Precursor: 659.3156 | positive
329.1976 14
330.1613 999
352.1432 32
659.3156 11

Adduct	[2M+H]+
Neutral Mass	329.1540
Formula	C18H20FN3O2
Fragments	330.1613 C18H21FN3O2+
Instrument	Bruker timsTOF Pro 2
Collision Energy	20 eV
Ccs	246.0
